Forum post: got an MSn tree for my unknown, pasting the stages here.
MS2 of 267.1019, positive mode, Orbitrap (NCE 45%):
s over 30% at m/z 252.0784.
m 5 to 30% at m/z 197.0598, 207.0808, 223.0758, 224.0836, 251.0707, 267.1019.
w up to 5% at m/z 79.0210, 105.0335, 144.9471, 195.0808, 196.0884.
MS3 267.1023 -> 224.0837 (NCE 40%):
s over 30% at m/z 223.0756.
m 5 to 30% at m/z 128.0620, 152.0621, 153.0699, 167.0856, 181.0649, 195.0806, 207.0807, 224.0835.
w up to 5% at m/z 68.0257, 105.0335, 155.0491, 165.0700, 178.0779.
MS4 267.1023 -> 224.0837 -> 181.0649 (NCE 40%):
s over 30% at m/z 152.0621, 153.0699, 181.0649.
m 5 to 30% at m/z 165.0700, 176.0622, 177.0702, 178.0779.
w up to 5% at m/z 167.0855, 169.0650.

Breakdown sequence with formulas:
C17H15O3+ -(C2H3O)-> C15H12O2+ -(C2H3O)-> C13H9O+
Note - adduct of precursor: [M]+. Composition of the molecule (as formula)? C17H15O3+. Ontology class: O-methylated flavonoids. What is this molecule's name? Dracorhodin. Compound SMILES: c12cc(O)c(C)c(OC)c1ccc(-c1ccccc1)[o+]2. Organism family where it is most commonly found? Arecaceae.
